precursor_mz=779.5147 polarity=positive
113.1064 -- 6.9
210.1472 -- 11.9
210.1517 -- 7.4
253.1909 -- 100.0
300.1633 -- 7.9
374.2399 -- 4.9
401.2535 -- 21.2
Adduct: [2M+Na]+
Neutral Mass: 378.2631
Formula: C20H34N4O3
Fragments: 401.2535 C20H34N4NaO3+; 253.1909 C14H25N2O2+; 113.1064 C6H13N2+
Smiles: CC(C)(C)c1nc(CN2CCCN(C(=O)C(O)C3CCCCC3)CC2)no1
Instrument: Bruker timsTOF Pro 2
Collision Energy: 60 eV
Ccs: 276.1
